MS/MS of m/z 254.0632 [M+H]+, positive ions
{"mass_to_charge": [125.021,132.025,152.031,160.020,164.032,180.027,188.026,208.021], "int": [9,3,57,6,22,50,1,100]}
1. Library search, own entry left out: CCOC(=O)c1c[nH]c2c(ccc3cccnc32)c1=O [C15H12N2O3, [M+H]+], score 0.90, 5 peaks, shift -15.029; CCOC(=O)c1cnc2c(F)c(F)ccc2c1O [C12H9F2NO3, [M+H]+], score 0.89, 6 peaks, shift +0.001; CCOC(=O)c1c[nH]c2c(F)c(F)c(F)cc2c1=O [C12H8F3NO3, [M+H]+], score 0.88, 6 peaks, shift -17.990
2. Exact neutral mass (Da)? 253.0550
3. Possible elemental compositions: C15H11NOS (-0.8 ppm), C12H9F2NO3 (+3.5 ppm), C9H14Cl2FN3 (+4.1 ppm); 19 CHNOPSFCl formulas within 10 ppm
4. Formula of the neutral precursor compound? C12H9F2NO3
5. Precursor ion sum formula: C12H10F2NO3+
6. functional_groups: ester, benzene ring, pyridine, aryl fluoride
7. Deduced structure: CCOC(=O)c1cnc2c(F)cc(F)cc2c1O
8. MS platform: Bruker timsTOF Pro 2
9. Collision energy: 40 eV
